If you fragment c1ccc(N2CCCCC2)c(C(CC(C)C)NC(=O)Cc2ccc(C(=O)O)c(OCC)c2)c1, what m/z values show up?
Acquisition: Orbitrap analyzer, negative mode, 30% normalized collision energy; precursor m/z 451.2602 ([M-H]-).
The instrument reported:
	107.050 = 49 "C7H7O-"
	135.081 = 100 "C9H11O-"
	179.071 = 4 "C10H11O3-"
	379.237 = 40 "C24H31N2O2-"
	407.268 = 4 "C26H35N2O2-"
